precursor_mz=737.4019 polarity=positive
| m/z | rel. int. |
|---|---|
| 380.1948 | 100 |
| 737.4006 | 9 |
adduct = [2M+Na]+
formula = C20H27N3O3
instrument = Bruker timsTOF Pro 2
collision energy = stepped 20/40/60 eV
ccs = 278.0
